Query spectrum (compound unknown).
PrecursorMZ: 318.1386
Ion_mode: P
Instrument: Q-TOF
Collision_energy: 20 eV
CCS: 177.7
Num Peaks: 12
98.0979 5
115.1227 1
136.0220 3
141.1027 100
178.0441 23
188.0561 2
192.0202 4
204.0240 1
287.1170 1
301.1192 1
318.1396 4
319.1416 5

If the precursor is [M+H]+, then M = 318.1386 - 1.0073 = 317.1313 Da.
Formula: C15H19N5OS, +0.9 ppm, RDBE 9 (one of 41 candidates at 10 ppm).
How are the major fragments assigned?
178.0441 C8H8N3S+, loss of C7H12N2O
141.1027 C7H13N2O+, loss of C8H7N3S
98.0979 C6H12N+, loss of C9H8N4OS
Substructure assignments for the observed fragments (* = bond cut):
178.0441 *Nc1nc(-c2ccccc2)ns1
141.1027 *C(=O)NC1CCN(C)CC1
98.0979 *C1CCN(C)CC1
The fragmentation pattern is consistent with CN1CCC(NC(=O)Nc2nc(-c3ccccc3)ns2)CC1, formula C15H19N5OS.
